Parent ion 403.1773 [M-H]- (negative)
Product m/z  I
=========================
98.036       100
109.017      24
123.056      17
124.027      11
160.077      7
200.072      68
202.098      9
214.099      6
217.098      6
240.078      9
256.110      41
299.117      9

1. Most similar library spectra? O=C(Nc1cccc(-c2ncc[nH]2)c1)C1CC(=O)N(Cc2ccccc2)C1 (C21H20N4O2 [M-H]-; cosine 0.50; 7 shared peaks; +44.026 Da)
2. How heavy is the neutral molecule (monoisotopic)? 404.1848
3. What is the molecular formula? C23H24N4O3
4. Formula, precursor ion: C23H23N4O3-
5. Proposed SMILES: O=C(Cc1noc(C2CC(=O)N(Cc3ccccc3)C2)n1)NCCc1ccccc1
6. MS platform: Bruker timsTOF Pro 2
7. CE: 40 eV
8. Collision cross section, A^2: 199.6
